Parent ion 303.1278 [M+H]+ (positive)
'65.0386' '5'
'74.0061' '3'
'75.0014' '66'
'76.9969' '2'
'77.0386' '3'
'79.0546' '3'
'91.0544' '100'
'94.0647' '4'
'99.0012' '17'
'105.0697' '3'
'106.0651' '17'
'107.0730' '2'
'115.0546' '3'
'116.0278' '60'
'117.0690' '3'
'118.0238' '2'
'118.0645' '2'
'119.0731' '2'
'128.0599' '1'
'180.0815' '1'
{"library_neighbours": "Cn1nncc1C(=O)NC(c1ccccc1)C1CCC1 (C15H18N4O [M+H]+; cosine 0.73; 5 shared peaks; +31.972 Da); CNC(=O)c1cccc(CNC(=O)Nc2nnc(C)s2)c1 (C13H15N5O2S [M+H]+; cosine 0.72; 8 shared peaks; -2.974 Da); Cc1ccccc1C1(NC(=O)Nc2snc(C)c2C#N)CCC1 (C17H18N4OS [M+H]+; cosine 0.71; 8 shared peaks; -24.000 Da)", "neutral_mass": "302.1201", "candidate_formulas": "C15H18N4OS (+1.3 ppm), C10H13F3N8 (-3.3 ppm), C12H22N4OS2 (-9.9 ppm); 40 CHNOPSFCl formulas within 10 ppm", "formula": "C15H18N4OS", "groups": "urea; benzene ring", "smiles": "Cc1nnc(NC(=O)NC(Cc2ccccc2)C2CC2)s1", "name": "1-(1-cyclopropyl-2-phenylethyl)-3-(5-methyl-1,3,4-thiadiazol-2-yl)urea", "instrument": "Bruker timsTOF Pro 2", "collision_energy": "60 eV", "ccs": "167.1"}
